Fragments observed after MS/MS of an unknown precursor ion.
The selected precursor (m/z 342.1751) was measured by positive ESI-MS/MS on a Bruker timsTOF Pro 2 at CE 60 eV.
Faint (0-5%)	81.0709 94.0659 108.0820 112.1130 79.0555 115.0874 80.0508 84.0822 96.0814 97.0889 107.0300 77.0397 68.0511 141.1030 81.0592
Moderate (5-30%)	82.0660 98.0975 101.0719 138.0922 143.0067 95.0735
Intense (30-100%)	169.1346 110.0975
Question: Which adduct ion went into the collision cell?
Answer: [M+H]+
Question: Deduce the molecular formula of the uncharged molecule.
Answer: C17H25ClFN3O
Question: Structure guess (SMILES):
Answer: CNC(=O)CN1CCC(CN(C)Cc2cc(F)ccc2Cl)CC1
Question: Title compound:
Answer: 2-[4-({[(2-chloro-5-fluorophenyl)methyl](methyl)amino}methyl)piperidin-1-yl]-N-methylacetamide
